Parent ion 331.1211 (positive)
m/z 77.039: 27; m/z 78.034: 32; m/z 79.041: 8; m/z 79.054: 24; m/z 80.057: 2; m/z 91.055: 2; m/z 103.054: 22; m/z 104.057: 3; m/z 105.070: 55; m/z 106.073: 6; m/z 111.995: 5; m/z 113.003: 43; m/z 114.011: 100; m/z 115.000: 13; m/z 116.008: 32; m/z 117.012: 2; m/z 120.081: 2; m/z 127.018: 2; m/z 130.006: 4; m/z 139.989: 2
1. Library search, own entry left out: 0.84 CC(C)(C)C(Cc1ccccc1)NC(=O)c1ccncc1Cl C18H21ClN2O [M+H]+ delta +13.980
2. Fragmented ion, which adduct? [M+H]+
3. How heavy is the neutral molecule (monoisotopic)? 330.1135
4. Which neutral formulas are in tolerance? C11H18F4N4OS (+0.2 ppm), C18H19ClN2O2 (+1.0 ppm), C12H20F2O8 (+3.6 ppm), C13H25ClFO4P (-7.5 ppm); 65 CHNOPSFCl formulas within 10 ppm
5. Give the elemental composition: C18H19ClN2O2
6. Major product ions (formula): 114.011 C5H5ClN+; 111.995 C5H3ClN+; 105.070 C8H9+; 103.054 C8H7+; 79.054 C6H7+; 78.034 C5H4N+; 77.039 C6H5+
7. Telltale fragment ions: 77.039 = phenyl
8. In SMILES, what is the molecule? O=C(c1ccncc1Cl)N(CCc1ccccc1)C1CCOC1
9. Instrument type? Bruker timsTOF Pro 2
10. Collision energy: 60 eV
11. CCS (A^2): 174.3
